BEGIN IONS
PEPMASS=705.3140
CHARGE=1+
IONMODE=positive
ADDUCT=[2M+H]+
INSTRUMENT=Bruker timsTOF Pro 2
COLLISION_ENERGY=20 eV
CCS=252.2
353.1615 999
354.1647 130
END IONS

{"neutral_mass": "352.1535", "formula": "C19H20N4O3", "fragments": "353.1615 C19H21N4O3+", "rdbe": "12"}
